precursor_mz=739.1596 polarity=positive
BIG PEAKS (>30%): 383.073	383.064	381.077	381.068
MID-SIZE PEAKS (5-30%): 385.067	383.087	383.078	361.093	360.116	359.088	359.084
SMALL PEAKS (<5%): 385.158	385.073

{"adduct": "[2M+Na]+", "neutral_mass": "358.0851", "formula": "C16H20Cl2N2O3", "precursor_ion": "C32H40Cl4N4NaO6+", "instrument": "Bruker timsTOF Pro 2", "collision_energy": "20 eV"}
